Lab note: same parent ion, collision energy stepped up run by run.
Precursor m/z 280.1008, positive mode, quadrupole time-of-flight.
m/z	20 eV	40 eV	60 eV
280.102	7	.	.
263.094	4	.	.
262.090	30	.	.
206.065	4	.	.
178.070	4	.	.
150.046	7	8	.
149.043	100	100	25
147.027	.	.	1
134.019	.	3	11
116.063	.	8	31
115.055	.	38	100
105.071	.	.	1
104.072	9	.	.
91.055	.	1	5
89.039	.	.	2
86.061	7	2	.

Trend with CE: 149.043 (C9H9S+) dominant early, 115.055 (C9H7+) dominant late.
1. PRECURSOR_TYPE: [M+H]+
2. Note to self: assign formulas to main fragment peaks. 262.090 C14H16NO2S+, 149.043 C9H9S+, 134.019 C8H6S+, 116.063 C9H8+, 115.055 C9H7+
3. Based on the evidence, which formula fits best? C14H17NO3S
4. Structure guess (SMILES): CC(CNC(=O)C1SCCc2ccccc21)C(=O)O
